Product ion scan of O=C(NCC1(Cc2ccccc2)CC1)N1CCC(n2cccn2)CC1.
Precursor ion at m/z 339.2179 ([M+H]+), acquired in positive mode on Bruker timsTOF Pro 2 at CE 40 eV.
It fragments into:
67.055 18
69.045 39
81.045 17
84.081 26
91.055 23
105.070 9
110.060 19
117.070 31
130.078 10
143.086 7
145.102 45
178.098 100
